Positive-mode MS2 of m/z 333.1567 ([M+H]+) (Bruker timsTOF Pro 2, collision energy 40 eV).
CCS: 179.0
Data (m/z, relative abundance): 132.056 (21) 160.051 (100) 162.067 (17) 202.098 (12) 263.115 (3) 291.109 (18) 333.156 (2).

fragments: 291.109 C13H15N4O4+, 160.051 C8H6N3O+, 132.056 C7H6N3+
neutral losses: C3H6 (propene) to 291.109
formula: C16H20N4O4
rdbe: 9
smiles: Cc1nc2c(cnn2C(C)C)cc1C(=O)N1CCOC(C(=O)O)C1
